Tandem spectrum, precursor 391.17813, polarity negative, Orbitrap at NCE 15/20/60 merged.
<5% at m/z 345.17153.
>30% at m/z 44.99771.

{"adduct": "[M+HCOO]-", "candidate_formulas": "C18H31FOS2 (-0.3 ppm), C18H23FN4O2 (-1.7 ppm), C10H25ClF2N8O (-2.5 ppm), C21H30S2 (+3.0 ppm), C11H28F2N6S2 (+4.1 ppm); 24 CHNOPSFCl formulas within 5 ppm", "formula": "C18H23FN4O2", "groups": "lactam, urea, benzene ring, indole, piperazine, aryl fluoride", "smiles": "CC1CN(C(=O)NCCc2cn(C)c3cc(F)ccc23)CC(=O)N1C"}
